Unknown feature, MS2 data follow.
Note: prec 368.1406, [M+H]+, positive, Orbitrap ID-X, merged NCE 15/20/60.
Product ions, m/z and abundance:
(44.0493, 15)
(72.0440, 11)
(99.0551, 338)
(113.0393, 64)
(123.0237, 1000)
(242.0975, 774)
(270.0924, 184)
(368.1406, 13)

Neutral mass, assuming [M+H]+: 368.1406 - 1.0073 = 367.1333 Da.
There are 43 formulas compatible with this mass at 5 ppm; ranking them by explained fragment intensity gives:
C20H18FN3O3 +0.3 ppm, 100%
C10H16F3N9O3 +1.4 ppm, 100%
C13H15F2N9O2 +4.5 ppm, 100%
Both C20H18FN3O3 and C10H16F3N9O3 account for the product ions equally. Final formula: C20H18FN3O3 (+0.3 ppm, RDBE 13).
The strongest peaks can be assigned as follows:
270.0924 C16H13FNO2+, loss of C4H6N2O
242.0975 C15H13FNO+, loss of C5H6N2O2
123.0237 C7H4FO+, loss of C13H15N3O2
99.0551 C4H7N2O+, loss of C16H12FNO2
Q: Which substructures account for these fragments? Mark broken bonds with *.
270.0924 *C(=O)C(Cc1ccccc1)NC(=O)c1cccc(F)c1
242.0975 *C(Cc1ccccc1)NC(=O)c1cccc(F)c1
123.0237 *C(=O)c1cccc(F)c1
99.0551 *Nc1cc(C)on1
Taken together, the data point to Cc1cc(NC(=O)C(Cc2ccccc2)NC(=O)c2cccc(F)c2)no1 (C20H18FN3O3).
